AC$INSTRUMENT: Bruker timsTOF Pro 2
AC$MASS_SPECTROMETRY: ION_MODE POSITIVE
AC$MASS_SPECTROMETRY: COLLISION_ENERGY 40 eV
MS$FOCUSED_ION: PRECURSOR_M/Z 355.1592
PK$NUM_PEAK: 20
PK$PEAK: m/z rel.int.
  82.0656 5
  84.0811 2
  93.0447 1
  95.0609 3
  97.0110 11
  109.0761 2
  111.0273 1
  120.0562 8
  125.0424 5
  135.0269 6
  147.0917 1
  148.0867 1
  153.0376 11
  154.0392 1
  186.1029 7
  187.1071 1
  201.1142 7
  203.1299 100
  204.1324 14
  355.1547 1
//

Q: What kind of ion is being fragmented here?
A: [M+H]+
Q: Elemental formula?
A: C19H22N4OS
Q: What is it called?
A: 4-(thiophen-2-yl)-1-(4-{[1,2,4]triazolo[4,3-a]pyridin-3-yl}piperidin-1-yl)butan-1-one
Q: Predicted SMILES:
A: O=C(CCCc1cccs1)N1CCC(c2nnc3ccccn23)CC1
